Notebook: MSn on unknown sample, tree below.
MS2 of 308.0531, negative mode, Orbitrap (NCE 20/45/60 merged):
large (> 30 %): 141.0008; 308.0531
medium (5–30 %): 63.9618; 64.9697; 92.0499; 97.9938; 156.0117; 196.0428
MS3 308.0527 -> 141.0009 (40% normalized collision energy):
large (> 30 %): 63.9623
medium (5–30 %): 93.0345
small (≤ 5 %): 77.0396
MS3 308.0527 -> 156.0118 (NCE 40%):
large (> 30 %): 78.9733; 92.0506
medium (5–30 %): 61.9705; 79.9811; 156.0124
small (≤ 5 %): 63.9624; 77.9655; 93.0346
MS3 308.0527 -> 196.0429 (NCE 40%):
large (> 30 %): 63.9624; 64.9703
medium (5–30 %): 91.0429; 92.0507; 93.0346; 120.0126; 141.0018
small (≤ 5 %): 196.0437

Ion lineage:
C13H14N3O2S2- -(C7H9N3S)-> C6H5O2S-
C13H14N3O2S2- -(C7H8N2S)-> C6H6NO2S-
C13H14N3O2S2- -(C4H4N2S)-> C9H10NO2S-
1. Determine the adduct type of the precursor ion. [M-H]-
2. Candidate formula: C13H15N3O2S2
3. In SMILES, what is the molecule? O=S(=O)(NC1CCN(c2nccs2)C1)c1ccccc1
